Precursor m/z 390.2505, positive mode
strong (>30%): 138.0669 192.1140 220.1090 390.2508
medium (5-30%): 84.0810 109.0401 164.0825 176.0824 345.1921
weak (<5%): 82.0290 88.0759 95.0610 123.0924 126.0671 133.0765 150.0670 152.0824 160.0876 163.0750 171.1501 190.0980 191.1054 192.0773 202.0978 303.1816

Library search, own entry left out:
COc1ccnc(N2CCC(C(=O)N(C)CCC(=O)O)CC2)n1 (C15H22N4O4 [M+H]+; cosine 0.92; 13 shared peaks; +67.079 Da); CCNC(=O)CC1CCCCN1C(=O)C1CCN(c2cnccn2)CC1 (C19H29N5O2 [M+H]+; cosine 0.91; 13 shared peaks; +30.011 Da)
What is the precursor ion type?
[M+H]+
Neutral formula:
C20H31N5O3
What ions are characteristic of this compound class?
84.0810 = tetrahydropyridinium (piperidine type)
Which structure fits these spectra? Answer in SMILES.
CCNC(=O)CC1CCCCN1C(=O)C1CCN(c2nccc(OC)n2)CC1
Instrument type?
Bruker timsTOF Pro 2
Energy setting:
stepped 20/40/60 eV
Collision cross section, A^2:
188.6
